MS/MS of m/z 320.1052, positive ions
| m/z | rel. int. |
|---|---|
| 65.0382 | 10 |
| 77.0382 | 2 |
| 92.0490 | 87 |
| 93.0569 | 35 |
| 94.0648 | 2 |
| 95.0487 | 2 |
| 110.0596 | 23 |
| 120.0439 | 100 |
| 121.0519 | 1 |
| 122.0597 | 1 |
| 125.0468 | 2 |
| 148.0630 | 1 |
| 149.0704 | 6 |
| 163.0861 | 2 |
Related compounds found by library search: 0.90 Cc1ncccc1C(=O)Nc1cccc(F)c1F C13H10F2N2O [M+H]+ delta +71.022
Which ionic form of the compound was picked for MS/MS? [M+H]+
Suggest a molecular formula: C15H17N3O3S
Write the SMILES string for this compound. Cc1ccc(C(=O)NCCNS(=O)(=O)c2ccccc2)cn1
Compound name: N-(2-Benzenesulfonylamino-ethyl)-6-methyl-nicotinamide
Instrument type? Orbitrap ID-X
CE: NCE 60
